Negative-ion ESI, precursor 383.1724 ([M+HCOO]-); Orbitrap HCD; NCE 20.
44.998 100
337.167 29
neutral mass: 338.1743
candidate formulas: C19H22N4O2 (-0.2 ppm), C19H30OS2 (+1.2 ppm), C11H26N6O4S (+1.7 ppm), C14H23ClN8 (+2.3 ppm); 19 CHNOPSFCl formulas within 5 ppm
formula: C19H22N4O2
precursor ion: C20H23N4O4-
fragments: 337.167 C19H21N4O2-
rdbe: 11
groups: amide; lactam; benzene ring; imidazole
name: N-{[4-(2-oxopyrrolidin-1-yl)phenyl]methyl}-5H,6H,7H,8H-imidazo[1,5-a]pyridine-7-carboxamide
smiles: C(NC(=O)C1CCn2cncc2C1)c1ccc(N2CCCC2=O)cc1
